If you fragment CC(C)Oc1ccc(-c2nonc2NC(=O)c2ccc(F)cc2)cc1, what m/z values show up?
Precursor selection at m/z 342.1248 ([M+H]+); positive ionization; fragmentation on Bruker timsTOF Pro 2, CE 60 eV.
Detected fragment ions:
mz,intensity,formula
199.056,2,
148.040,2,
123.026,80,
122.040,41,C7H5FN+
121.030,86,
119.037,81,
95.030,100,C6H4F+
93.034,14,
91.042,8,
75.024,10,
74.016,6,
CCS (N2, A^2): 183.4
